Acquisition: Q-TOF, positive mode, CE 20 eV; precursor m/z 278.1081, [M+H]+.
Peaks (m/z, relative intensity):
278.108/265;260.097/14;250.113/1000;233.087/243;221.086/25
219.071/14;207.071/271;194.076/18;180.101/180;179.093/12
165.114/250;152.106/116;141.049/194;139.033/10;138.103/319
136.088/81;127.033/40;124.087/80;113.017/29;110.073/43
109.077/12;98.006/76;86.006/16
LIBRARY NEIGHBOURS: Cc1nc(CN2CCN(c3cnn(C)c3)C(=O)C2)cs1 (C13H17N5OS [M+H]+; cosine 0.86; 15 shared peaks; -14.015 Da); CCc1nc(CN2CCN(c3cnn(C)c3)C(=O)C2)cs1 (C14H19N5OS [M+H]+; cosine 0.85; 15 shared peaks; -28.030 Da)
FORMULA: C12H15N5OS
PRECURSOR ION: C12H16N5OS+
SMILES: N1(Cc2cscn2)CCN(c2cnn(C)c2)C(=O)C1
